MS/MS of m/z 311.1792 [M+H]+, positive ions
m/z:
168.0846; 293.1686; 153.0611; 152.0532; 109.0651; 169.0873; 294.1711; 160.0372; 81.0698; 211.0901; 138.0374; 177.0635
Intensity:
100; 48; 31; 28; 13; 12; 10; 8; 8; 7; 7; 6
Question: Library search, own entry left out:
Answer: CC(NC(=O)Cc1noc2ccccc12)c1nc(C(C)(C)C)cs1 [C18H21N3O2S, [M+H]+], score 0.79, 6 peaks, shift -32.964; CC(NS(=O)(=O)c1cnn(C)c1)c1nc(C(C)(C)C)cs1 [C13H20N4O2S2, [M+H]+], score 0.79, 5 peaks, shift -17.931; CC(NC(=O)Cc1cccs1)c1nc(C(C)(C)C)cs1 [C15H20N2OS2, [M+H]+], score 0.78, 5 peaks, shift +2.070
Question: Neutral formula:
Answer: C16H26N2O2S
Question: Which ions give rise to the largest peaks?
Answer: 293.1686 C16H25N2OS+, 211.0901 C10H15N2OS+, 168.0846 C9H14NS+, 153.0611 C8H11NS+, 152.0532 C8H10NS+, 138.0374 C7H8NS+, 109.0651 C7H9O+, 81.0698 C6H9+
Question: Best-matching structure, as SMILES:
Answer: OC(C)(CC(=O)NC(C)c1nc(C(C)(C)C)cs1)C1CC1
Question: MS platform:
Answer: Bruker timsTOF Pro 2
Question: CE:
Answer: stepped 20/40/60 eV
Question: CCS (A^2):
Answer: 175.2
